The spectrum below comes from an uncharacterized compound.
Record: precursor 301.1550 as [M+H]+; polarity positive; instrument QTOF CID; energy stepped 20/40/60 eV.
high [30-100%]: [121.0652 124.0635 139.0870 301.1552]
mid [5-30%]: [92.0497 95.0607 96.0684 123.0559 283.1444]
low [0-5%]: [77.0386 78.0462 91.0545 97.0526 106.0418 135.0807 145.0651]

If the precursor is [M+H]+, then M = 301.1550 - 1.0073 = 300.1477 Da.
For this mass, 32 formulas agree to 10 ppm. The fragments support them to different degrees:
C17H20N2O3 +1.1 ppm, 100%
C10H20N8OS -1.2 ppm, 100%
C11H21N6O2P +4.5 ppm, 100%
C10H17FN8O2 +6.2 ppm, 100%
Fragment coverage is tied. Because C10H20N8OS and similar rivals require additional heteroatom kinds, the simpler C17H20N2O3 is chosen (+1.1 ppm; RDBE 9).
Explaining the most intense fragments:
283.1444 C17H19N2O2+, loss of water (H2O)
139.0870 C7H11N2O+, loss of C10H10O2
124.0635 C6H8N2O+, loss of C11H13O2
121.0652 C8H9O+, loss of C9H12N2O2; methoxybenzyl
96.0684 C5H8N2+, loss of C12H13O3
95.0607 C5H7N2+, loss of C12H14O3
92.0497 C6H6N+, loss of C11H15NO3
Substructure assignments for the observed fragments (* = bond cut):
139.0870 *Nc1nc(C)ccc1OC
121.0652 *Cc1ccc(OC)cc1
92.0497 *c1ccc(C)nc1*
The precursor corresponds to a C17H20N2O3 species with structure c1(NC(=O)CCc2ccc(OC)cc2)nc(C)ccc1OC.
